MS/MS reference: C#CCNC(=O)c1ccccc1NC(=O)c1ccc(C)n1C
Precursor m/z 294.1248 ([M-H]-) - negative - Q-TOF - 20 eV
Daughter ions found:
m/z 294.1253 100 C17H16N3O2- / 276.1151 40 C17H14N3O- / 250.1349 27 C16H16N3- / 239.0821 26 C14H11N2O2- / 213.1037 26 C13H13N2O- / 199.0507 16 C11H7N2O2- / 241.0983 11 C14H13N2O2- / 267.1153 8 / 94.0669 8 C6H8N- / 159.0800 7 / 145.0405 6 C8H5N2O- / 187.0870 6.
